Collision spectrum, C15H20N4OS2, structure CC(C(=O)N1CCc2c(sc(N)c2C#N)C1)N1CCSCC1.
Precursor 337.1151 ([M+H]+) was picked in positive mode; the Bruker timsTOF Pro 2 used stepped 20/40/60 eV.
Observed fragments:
below 5%	163.0335 [C8H7N2S+] 175.0905 [C7H15N2OS+]
5-30%	74.0064 [C2H4NS+] 102.0381 [C4H8NS+] 128.0539 [C6H10NS+] 132.0655 337.1159 [C15H21N4OS2+]
above 30% of base peak	130.0693 [C6H12NS+]
CCS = 184.2
